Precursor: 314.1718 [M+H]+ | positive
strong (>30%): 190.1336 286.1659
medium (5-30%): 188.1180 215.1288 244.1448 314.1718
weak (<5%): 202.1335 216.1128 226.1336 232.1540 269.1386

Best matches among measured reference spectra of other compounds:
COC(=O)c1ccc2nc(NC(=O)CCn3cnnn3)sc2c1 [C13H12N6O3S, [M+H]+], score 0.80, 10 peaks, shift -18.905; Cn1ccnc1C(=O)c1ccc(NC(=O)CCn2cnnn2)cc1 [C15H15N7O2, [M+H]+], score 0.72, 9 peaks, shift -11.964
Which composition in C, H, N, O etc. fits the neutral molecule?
C15H19N7O
Which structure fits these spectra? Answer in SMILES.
CC(C)c1nc2cc(NC(=O)CCn3cnnn3)ccc2n1C
Which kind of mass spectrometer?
Orbitrap ID-X
Collision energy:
20% (normalized)
